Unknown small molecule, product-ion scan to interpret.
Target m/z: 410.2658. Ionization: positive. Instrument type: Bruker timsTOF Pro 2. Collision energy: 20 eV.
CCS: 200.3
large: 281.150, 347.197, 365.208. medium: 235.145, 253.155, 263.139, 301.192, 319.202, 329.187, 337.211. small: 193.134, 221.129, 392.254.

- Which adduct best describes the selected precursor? [M+H]+
- Best-fit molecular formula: C21H35N3O5
- Structure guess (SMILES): CN(C)C(=O)C1CN(C(=O)CC2(O)CCCC2)CCN1C(=O)CC1(O)CCCC1
